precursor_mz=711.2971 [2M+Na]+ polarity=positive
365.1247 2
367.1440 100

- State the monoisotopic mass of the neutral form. 344.1536
- Empirical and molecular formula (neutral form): C19H21FN2O3
- Instrument: Bruker timsTOF Pro 2
- CE: stepped 20/40/60 eV
- CCS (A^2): 255.7
